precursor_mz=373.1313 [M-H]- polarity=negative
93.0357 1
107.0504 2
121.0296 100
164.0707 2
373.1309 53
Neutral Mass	374.1397
Candidate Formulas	C12H27ClN4O5S (-1.3 ppm), C20H26Cl2F2 (+1.6 ppm), C20H23ClN2O3 (-3.1 ppm), C12H28Cl2N6OS (-9.8 ppm), C10H24Cl2N8O3 (+10.0 ppm); 108 CHNOPSFCl formulas within 10 ppm
Formula	C20H23ClN2O3
Smiles	c1cc(O)cc2c1CN(C(=O)NCC(C)(C)c1cccc(Cl)c1)CCO2
Instrument	Bruker timsTOF Pro 2
Collision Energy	stepped 20/40/60 eV
Ccs	194.2
